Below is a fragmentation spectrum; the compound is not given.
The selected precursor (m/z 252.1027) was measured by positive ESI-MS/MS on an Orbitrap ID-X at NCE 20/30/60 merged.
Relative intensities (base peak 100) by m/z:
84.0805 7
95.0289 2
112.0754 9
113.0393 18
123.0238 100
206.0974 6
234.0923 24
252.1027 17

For [M+H]+ the neutral molecule weighs 252.1027 - 1.0073 = 251.0954.
Searched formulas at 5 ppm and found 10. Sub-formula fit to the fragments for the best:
C13H14FNO3 -1.4 ppm, 100%
C7H15FN5O2P +2.7 ppm, 22%
C6H14FN7OS -4.1 ppm, 36%
C6H11F2N7O2 +4.8 ppm, 82%
A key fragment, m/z 206.0974, matches C12H13FNO+ derived from C13H14FNO3 and has no counterpart in C6H11F2N7O2.
C13H14FNO3 explains the most fragment signal, so it is taken as the formula (-1.4 ppm, 7 rings plus double bonds).
Given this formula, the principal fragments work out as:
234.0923 C13H13FNO2+, loss of water (H2O)
206.0974 C12H13FNO+, loss of formic acid (or H2O + CO) (CH2O2)
123.0238 C7H4FO+, loss of C6H11NO2
112.0754 C6H10NO+, loss of C7H5FO2
84.0805 C5H10N+, loss of C8H5FO3; tetrahydropyridinium (piperidine type)
Cleaved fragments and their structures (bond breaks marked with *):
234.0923 *C(=O)C1CCCN(C(=O)c2ccc(F)cc2)C1
206.0974 *C1CCCN(C(=O)c2ccc(F)cc2)C1
123.0238 *C(=O)c1ccc(F)cc1
84.0805 *C1CCCN(*)C1
What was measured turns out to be O=C(O)C1CCCN(C(=O)c2ccc(F)cc2)C1, i.e. C13H14FNO3.
